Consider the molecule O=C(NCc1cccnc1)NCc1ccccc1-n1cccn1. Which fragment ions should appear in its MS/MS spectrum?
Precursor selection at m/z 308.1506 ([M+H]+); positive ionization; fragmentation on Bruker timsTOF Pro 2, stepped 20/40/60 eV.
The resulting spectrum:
77.039:3 80.050:4 92.050:5 93.057:2 103.055:8 109.077:27 117.058:15 128.056:3 130.066:47 135.056:3 156.069:4 157.077:100 174.103:13 200.083:19
